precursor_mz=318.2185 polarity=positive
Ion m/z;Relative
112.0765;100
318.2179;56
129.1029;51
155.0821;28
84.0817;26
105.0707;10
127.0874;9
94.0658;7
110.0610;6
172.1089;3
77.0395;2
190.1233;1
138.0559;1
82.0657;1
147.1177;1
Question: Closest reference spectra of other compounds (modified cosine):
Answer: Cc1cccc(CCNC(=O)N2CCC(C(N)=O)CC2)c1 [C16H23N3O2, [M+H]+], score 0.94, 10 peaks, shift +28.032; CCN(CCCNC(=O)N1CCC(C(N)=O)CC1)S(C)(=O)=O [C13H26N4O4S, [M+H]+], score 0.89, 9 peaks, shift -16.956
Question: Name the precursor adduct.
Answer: [M+H]+
Question: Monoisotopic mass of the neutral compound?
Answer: 317.2103
Question: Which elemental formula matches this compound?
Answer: C18H27N3O2
Question: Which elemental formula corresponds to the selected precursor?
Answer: C18H28N3O2+
Question: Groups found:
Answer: amide; urea; benzene ring; piperidine
Question: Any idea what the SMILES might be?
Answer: Cc1cccc(C(C)(C)CNC(=O)N2CCC(C(N)=O)CC2)c1
Question: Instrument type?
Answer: Bruker timsTOF Pro 2
Question: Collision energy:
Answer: 20/40/60 eV combined
Question: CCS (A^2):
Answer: 175.9
